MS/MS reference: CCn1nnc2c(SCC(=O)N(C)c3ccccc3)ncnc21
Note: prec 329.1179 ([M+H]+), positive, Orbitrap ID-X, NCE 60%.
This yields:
44.9793	4
83.9901	7
94.0398	21
95.0238	4
95.9901	13
106.0650	6
108.0806	4
111.0010	32
120.0806	5
122.0348	8
123.0010	10
138.0119	100
138.9959	63
166.0070	45
194.0495	16
222.0446	4
